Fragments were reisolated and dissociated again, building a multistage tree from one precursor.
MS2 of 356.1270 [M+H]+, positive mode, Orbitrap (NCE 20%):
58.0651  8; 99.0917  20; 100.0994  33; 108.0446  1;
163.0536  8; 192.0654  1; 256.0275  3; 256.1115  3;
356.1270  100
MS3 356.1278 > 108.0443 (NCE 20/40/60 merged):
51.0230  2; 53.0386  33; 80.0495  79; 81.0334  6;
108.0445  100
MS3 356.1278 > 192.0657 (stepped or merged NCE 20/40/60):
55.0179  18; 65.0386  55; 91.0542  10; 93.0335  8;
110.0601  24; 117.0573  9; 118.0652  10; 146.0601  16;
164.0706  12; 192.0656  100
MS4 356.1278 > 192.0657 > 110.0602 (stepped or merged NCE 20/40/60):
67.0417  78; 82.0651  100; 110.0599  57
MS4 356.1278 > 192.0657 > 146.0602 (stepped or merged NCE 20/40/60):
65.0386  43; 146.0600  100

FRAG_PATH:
C15H22N3O5S+ -(C5H12N2O2S)-> C10H10NO3+ -(CH2O2)-> C9H8NO+
- Composition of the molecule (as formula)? C15H21N3O5S
- Suggested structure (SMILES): CN1CCN(S(=O)(=O)c2ccc(NC(=O)CCC(=O)O)cc2)CC1
